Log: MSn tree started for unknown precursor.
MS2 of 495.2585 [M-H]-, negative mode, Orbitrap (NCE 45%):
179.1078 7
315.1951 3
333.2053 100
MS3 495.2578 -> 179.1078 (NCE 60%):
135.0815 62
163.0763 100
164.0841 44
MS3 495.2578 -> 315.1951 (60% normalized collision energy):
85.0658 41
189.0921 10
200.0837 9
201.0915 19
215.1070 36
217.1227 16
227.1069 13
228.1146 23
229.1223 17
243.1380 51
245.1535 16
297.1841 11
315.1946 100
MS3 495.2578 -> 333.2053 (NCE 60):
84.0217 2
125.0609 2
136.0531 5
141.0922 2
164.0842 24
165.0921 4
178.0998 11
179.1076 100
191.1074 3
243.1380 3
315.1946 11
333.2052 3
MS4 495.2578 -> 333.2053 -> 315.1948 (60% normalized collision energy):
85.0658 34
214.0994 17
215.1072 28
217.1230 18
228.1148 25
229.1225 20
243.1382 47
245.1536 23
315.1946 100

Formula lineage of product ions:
C26H39O9- -(C15H24O7)-> C11H15O2-
C26H39O9- -(C6H12O6)-> C20H27O3-
C26H39O9- -(C6H10O5)-> C20H29O4- -(H2O)-> C20H27O3-
{"formula": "C26H40O9", "class": "Terpene glycosides", "smiles": "CC(C)c1cc2c(c(O)c1OC1OC(CO)C(O)C(O)C1O)CC1(O)CCC(O)C(C)(C)C1CC2"}
